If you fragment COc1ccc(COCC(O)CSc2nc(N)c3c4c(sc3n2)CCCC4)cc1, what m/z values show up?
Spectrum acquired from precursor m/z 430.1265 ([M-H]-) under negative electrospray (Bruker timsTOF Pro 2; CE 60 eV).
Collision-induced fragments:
149.0310:6 150.0386:100 162.0383:9 174.0123:20 176.0415:81 202.0438:28 204.0607:10 222.0171:14 235.0243:5 236.0316:11 246.0155:6 250.0490:13
